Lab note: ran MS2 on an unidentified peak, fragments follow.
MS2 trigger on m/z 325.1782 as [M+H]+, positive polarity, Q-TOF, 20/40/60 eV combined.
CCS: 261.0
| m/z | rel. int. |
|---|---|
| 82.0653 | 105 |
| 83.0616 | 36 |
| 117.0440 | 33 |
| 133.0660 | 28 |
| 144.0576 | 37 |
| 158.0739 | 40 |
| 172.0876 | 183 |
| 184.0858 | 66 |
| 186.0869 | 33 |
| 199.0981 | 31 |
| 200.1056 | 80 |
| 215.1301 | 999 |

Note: [M+H]+ assumed; M = 325.1782 - 1.0073 = 324.1709 Da.
Elemental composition C17H20N6O (+3.3 ppm, RDBE 11), picked from 33 formulas within 10 ppm.
Fragment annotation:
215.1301 C12H15N4+, loss of C5H6N2O
184.0858 C11H10N3+, loss of C6H11N3O
172.0876 C10H10N3+, loss of C7H11N3O
144.0576 C8H6N3+, loss of C9H15N3O
117.0440 C7H5N2+, loss of C10H16N4O
83.0616 C4H7N2+, loss of C13H14N4O
82.0653 C5H8N+, loss of C12H13N5O
Identified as 2-[3-(3-cyclopropyl-1,2,4-oxadiazol-5-yl)-4-methylpiperazin-1-yl]-6-methylpyridine-3-carbonitrile (C17H20N6O); SMILES: Cc1ccc(C#N)c(N2CCN(C)C(c3nc(C4CC4)no3)C2)n1
